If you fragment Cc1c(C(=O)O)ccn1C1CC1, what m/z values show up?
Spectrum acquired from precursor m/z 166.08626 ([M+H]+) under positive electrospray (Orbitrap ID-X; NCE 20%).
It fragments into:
80.04913 6 C5H6N+
81.05699 12 C5H7N+
81.06953 3
94.06483 7 C6H8N+
95.08524 3
107.07265 5 C7H9N+
122.09618 100 C8H12N+
148.07548 4 C9H10NO+
166.08617 24 C9H12NO2+
